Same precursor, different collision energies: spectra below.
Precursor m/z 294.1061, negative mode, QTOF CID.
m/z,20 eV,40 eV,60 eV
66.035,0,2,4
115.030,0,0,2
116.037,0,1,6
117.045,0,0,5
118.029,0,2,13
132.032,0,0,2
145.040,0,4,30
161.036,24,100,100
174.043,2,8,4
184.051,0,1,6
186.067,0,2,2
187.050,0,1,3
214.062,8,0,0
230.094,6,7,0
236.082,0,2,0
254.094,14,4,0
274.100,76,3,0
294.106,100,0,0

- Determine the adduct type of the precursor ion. [M-H]-
- Assign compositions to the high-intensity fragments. 274.100 C14H13FN3O2-; 254.094 C14H12N3O2-; 145.040 C8H5N2O-
- Which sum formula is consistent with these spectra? C14H15F2N3O2
- What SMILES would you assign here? O=c1c2ccccc2nc(NC2CC(F)(F)C2)n1CCO
